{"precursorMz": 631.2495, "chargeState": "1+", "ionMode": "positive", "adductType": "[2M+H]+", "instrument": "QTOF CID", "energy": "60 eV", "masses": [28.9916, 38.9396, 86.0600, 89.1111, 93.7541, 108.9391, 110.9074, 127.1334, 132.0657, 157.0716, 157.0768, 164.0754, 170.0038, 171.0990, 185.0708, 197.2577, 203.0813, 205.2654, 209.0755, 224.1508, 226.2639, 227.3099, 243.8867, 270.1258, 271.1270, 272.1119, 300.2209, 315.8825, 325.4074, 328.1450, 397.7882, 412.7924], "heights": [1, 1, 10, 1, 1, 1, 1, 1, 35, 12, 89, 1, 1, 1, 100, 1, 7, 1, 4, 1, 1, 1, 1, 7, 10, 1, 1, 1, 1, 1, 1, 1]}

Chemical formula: C16H17N3O4
The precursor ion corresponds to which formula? C32H35N6O8+
Tentative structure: n1cccn1-c1ccc(CC(=O)N2CCOCC2C(=O)O)cc1
